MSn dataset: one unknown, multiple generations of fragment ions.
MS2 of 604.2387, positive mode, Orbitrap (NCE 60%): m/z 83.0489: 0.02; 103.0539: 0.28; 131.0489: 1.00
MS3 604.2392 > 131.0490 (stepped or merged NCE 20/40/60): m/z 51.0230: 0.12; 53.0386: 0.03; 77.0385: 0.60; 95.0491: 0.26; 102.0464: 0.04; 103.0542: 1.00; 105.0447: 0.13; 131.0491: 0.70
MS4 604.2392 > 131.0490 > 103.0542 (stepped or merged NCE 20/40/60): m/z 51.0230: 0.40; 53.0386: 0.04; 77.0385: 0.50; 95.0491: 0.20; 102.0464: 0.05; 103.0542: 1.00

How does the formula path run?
C30H38NO12+ -(C21H31NO11)-> C9H7O+ -(CO)-> C8H7+
{"adduct": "[M+NH4]+", "formula": "C30H34O12", "class": "Cinnamic acids and derivatives / Cinnamic acid esters", "smiles": "CC1OC(OCC2OC(OC(=O)C=Cc3ccccc3)C(O)C(O)C2O)C(O)C(OC(=O)C=Cc2ccccc2)C1O"}
